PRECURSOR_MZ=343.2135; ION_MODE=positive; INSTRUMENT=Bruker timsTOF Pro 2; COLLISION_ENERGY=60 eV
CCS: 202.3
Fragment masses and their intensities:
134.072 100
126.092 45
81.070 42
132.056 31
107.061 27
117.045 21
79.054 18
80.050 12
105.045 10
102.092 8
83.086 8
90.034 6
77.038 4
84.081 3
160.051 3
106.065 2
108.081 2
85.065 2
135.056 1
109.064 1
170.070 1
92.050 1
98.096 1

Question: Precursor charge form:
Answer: [M+H]+
Question: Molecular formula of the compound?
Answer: C19H26N4O2
Question: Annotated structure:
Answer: CC(C)(C)C(=O)NC1CCC(C(=O)Nc2ccc3c[nH]nc3c2)CC1
